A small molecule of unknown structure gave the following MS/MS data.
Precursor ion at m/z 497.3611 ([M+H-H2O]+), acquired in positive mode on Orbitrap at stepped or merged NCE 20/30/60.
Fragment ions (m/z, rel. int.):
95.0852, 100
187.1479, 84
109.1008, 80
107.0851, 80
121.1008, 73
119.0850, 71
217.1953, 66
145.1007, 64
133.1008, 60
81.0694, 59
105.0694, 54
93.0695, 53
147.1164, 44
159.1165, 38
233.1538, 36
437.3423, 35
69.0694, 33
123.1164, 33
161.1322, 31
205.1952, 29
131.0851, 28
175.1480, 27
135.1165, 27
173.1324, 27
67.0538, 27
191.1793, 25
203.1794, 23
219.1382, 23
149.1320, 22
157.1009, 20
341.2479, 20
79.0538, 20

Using [M+H-H2O]+, the arithmetic 497.3611 + 17.0033 gives 514.3644 Da for M.
There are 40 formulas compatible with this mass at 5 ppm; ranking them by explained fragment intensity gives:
C25H47FN6O4 +0.2 ppm, 100%
C32H50O5 -2.8 ppm, 100%
C25H50N6O3S -4.1 ppm, 100%
C26H51N4O4P -0.8 ppm, 99%
C28H46N6O3 +2.4 ppm, 98%
Result: C32H50O5 (-2.8 ppm, RDBE 8). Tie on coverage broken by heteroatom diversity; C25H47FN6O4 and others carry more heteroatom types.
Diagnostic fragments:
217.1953 C16H25+, loss of C16H24O4
187.1479 C14H19+, loss of C18H30O4
145.1007 C11H13+, loss of C21H36O4
133.1008 C10H13+, loss of C22H36O4
121.1008 C9H13+, loss of C23H36O4
119.0850 C9H11+, loss of C23H38O4
109.1008 C8H13+, loss of C24H36O4
107.0851 C8H11+, loss of C24H38O4
95.0852 C7H11+, loss of C25H38O4
Fragment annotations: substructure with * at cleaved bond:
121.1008 *C1C(C)C(C)CCC1(*)C
Top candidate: 3-O-acetyl-11-hydroxy-beta-boswellic acid, C32H50O5, SMILES CC(=O)OC1CCC2(C)C(CCC3(C)C2C(O)C=C2C4C(C)C(C)CCC4(C)CCC23C)C1(C)C(=O)O
Class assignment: Prenol lipids
Where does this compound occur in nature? Boswellia sacra
